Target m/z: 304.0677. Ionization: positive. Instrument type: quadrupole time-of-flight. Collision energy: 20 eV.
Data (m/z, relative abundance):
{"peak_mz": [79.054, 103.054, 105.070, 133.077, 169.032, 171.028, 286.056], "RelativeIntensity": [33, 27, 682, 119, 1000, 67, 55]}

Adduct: [M+H]+
Formula: C12H17NO4S2
Groups: sulfone; sulfonamide; benzene ring
Name: N-(1,1-dioxo-1lambda6-thiolan-3-yl)-4-ethylbenzene-1-sulfonamide
Smiles: CCc1ccc(S(=O)(=O)NC2CCS(=O)(=O)C2)cc1
